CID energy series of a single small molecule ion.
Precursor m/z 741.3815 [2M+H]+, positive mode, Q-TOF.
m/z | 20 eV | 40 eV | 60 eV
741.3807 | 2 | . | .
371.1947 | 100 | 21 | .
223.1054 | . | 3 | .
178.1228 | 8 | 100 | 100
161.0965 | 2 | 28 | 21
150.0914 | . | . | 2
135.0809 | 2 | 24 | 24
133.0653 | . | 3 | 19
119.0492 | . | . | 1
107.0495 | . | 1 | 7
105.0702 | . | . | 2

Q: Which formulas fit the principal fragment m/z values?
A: 178.1228 C11H16NO+, 161.0965 C11H13O+, 135.0809 C9H11O+, 133.0653 C9H9O+
Q: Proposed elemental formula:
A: C19H25F3N2O2
Q: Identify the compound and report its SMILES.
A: CCOc1ccc(C2CC2NC(=O)NC2CCC(C(F)(F)F)CC2)cc1
